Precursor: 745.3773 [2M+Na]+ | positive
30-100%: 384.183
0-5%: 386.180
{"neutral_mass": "361.1936", "formula": "C18H27N5OS", "instrument": "Bruker timsTOF Pro 2", "collision_energy": "20 eV", "ccs": "263.6"}
